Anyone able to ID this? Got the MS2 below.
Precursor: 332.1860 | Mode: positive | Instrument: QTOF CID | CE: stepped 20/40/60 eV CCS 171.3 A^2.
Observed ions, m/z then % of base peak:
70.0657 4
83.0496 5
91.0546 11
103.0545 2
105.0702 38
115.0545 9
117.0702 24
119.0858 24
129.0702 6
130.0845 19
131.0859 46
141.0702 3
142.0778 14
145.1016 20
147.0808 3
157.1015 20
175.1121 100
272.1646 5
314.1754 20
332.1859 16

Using [M+H]+, the arithmetic 332.1860 - 1.0073 gives 331.1787 Da for M.
The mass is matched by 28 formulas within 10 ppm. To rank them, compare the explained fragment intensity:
C19H25NO4 +1.1 ppm, 95%
C17H22FN5O -6.4 ppm, 88%
C15H21N7O2 +9.2 ppm, 88%
best_formula=C19H25NO4 ppm_error=+1.1 rdbe=8
Proposed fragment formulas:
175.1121 C12H15O+, loss of C7H11NO3
131.0859 C10H11+, loss of C9H15NO4
119.0858 C9H11+, loss of C10H15NO4
117.0702 C9H9+, loss of C10H17NO4
105.0702 C8H9+, loss of C11H17NO4
In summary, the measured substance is Cc1ccccc1C1(C(=O)N2CCCC2CC(=O)O)CCOCC1, of composition C19H25NO4.
